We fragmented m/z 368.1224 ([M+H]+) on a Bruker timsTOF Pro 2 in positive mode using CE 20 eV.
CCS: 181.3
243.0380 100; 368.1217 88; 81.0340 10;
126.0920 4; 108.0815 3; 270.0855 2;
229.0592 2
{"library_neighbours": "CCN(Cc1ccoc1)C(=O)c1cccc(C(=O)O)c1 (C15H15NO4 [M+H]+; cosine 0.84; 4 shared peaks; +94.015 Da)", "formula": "C17H16F3N3O3", "precursor_ion": "C17H17F3N3O3+", "fragments": "243.0380 C10H6F3N2O2+, 126.0920 C7H12NO+, 81.0340 C5H5O+", "smiles": "CCN(Cc1ccoc1)C(=O)c1ccc2[nH]c(=O)n(CC(F)(F)F)c2c1"}
